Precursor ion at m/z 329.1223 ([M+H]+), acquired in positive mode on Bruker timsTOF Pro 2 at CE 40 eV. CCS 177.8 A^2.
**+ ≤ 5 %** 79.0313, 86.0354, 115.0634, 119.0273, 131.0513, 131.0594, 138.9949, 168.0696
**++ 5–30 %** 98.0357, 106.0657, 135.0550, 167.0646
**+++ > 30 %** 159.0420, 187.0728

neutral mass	328.1147
precursor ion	C14H16F3N4O2+
fragments	187.0728 C10H10F3+
formula	C14H15F3N4O2
rdbe	8
groups	amide, benzene ring, trifluoromethyl
smiles	N(Cc1n[nH]c(=O)[nH]1)C(=O)C(C)(C)c1cccc(C(F)(F)F)c1
